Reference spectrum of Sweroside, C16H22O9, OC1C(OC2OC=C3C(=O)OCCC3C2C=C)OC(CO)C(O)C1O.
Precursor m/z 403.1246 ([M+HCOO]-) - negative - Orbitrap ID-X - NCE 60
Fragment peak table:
strong (>30%): 44.998 [CHO2-]
medium (5-30%): 59.014 [C2H3O2-] 81.034 [C5H5O-]
weak (<5%): 69.034 [C4H5O-] 71.014 [C3H3O2-] 125.024 [C6H5O3-]
